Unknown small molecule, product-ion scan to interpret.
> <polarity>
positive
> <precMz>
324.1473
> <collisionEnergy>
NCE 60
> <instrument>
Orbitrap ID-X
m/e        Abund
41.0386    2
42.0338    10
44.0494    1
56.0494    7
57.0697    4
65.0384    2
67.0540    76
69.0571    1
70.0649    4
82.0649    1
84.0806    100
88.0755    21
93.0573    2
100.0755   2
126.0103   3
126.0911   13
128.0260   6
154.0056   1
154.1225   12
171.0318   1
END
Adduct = [M+H]+
Neutral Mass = 323.1401
Precursor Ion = C16H23ClN3O2+
Formula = C16H22ClN3O2
Smiles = O=C(NCC1(N2CCOCC2)CCC1)Nc1ccccc1Cl
